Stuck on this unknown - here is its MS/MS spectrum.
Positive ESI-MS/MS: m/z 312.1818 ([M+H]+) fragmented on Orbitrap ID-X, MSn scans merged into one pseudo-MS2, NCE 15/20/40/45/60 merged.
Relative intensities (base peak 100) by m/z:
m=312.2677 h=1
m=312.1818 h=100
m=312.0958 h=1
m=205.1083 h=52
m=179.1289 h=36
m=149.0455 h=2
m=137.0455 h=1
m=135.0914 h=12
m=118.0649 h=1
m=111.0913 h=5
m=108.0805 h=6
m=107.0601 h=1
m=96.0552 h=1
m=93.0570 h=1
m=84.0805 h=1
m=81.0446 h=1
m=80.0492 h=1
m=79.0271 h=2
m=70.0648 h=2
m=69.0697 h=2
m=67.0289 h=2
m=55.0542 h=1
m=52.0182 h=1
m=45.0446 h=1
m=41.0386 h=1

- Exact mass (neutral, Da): 311.1746
- Precursor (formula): C17H22N5O+
- Write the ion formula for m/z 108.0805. C7H10N+
- Formula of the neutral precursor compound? C17H21N5O
- Which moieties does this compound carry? urea, benzene ring, piperidine, pyrimidine
- Can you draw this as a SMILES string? Cc1cccc(NC(=O)Nc2cc(N3CCCCC3)ncn2)c1
